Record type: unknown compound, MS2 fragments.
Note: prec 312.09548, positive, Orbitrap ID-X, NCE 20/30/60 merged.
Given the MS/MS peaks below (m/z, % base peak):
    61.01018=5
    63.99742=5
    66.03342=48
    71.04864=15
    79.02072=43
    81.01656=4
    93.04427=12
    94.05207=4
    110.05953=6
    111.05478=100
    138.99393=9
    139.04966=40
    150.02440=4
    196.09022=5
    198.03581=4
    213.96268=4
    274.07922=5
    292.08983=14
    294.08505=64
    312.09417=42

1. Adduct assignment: [M+H]+
2. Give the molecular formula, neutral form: C14H12F3N3O2
3. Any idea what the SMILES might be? COc1ccc(C(F)(F)F)cc1NC(=O)c1cncc(C)n1
